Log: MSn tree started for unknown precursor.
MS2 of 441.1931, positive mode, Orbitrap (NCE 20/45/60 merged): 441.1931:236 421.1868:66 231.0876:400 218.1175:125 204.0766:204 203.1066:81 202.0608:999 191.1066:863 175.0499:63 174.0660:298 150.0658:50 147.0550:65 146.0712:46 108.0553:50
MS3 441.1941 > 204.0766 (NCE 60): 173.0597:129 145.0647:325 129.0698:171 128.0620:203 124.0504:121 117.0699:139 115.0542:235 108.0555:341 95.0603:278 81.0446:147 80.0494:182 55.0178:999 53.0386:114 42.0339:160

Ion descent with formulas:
C23H26FN4O4+ -(C13H16FNO2)-> C10H10N3O2+
Adduct	[M+H]+
Formula	C23H25FN4O4
Smiles	c1(OC)cc(OC)cc(C2(F)CCN(C(=O)c3ccc(=O)n(-c4cnn(C)c4)c3)CC2)c1
